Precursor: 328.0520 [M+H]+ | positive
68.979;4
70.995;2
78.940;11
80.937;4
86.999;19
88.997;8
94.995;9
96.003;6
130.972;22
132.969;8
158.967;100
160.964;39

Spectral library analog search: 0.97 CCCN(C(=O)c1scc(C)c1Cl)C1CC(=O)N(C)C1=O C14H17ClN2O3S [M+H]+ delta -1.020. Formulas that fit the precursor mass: C11H8ClF2N7O (+0.1 ppm), C13H14ClN3O3S (+0.9 ppm), C17H11FNO3P (-4.1 ppm), C9H7F2N9OS (-4.6 ppm), C12H11FN3O5P (+8.2 ppm); 88 CHNOPSFCl formulas within 10 ppm. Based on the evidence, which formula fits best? C13H14ClN3O3S. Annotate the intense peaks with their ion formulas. 158.967 C6H4ClOS+; 130.972 C5H4ClS+; 94.995 C5H3S+. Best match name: 4-(3-chloro-4-methylthiophene-2-carbonyl)-3-(3-methyl-1,2,4-oxadiazol-5-yl)morpholine. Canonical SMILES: Cc1noc(C2COCCN2C(=O)c2scc(C)c2Cl)n1. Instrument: Bruker timsTOF Pro 2. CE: 60 eV. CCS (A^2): 167.7.
